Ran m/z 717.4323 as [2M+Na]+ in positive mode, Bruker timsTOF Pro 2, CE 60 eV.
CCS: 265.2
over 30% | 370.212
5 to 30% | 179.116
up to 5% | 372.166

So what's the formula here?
C19H29N3O3
Fragmentation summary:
179.116 C8H16N2NaO+
RDBE:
7
Deduced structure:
C(C)(COc1cccc(C)c1)NC(=O)N1CCCC(C(=O)NCC)C1
